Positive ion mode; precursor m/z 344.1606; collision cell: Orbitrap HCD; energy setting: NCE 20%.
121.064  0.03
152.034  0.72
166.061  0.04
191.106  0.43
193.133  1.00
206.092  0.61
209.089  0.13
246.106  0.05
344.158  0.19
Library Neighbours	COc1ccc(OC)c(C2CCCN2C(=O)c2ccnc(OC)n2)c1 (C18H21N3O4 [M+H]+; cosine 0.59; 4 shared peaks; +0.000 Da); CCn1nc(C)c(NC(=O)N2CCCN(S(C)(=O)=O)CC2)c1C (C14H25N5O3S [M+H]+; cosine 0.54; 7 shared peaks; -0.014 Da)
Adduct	[M+H]+
Neutral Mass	343.1532
Candidate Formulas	C18H21N3O4 (+0.3 ppm), C18H27ClFNS (-1.0 ppm), C10H25N5O6S (+2.2 ppm), C11H18F5N7 (-3.1 ppm); 27 CHNOPSFCl formulas within 5 ppm
Formula	C18H21N3O4
Precursor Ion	C18H22N3O4+
Fragments	206.092 C10H12N3O2+; 193.133 C11H17N2O+; 152.034 C7H6NO3+
Groups	amide, methoxy, aniline nitrogen, benzene ring, pyridine, piperazine
Smiles	COc1cccc(N2CCN(C(=O)c3c[nH]c(=O)cc3OC)CC2)c1
Name	4-methoxy-5-[4-(3-methoxyphenyl)piperazine-1-carbonyl]-1,2-dihydropyridin-2-one
